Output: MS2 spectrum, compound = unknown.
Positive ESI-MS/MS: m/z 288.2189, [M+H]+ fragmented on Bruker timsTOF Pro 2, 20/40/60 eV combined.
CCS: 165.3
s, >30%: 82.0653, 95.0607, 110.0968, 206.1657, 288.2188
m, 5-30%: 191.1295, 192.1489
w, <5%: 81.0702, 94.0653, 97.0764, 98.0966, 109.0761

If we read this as [M+H]+, the neutral should be 288.2189 - 1.0073 = 287.2116 Da.
Mass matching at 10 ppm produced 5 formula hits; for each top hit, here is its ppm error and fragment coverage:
C13H26FN5O -1.8 ppm, 68%
C16H25N5 +2.2 ppm, 93%
C15H30ClN3 -4.2 ppm, 42%
C13H29N5S -9.6 ppm, 68%
Top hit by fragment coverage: C16H25N5 [+2.2 ppm, RDBE 7]
Going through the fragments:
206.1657 C12H20N3+, loss of C4H6N2
192.1489 C11H18N3+, loss of C5H8N2
110.0968 C7H12N+, loss of C9H14N4
95.0607 C5H7N2+, loss of C11H19N3
82.0653 C5H8N+, loss of C11H18N4
Fragmentation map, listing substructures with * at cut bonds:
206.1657 *CN1CCCCC1Cn1nc(C)cc1C
110.0968 *CC1CCCCN1C*
82.0653 *C1CCCCN1*
Solution: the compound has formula C16H25N5 and SMILES Cc1cc(C)n(CC2CCCCN2Cc2nccn2C)n1.
